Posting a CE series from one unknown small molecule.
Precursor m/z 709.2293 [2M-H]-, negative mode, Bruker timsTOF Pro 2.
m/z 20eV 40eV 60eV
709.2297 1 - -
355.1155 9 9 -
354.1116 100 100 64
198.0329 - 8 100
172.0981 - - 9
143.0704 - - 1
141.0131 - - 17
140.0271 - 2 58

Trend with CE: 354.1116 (C17H21ClNO5-) dominant early, 198.0329 (C9H9ClNO2-) dominant late.
FRAGMENTS: 354.1116 C17H21ClNO5-; 198.0329 C9H9ClNO2-; 141.0131 C7H6ClO-; 140.0271 C7H7ClN-
FORMULA: C17H22ClNO5
SMILES: Cc1cc(OCC(=O)NCC(C(=O)O)C2CCOCC2)ccc1Cl
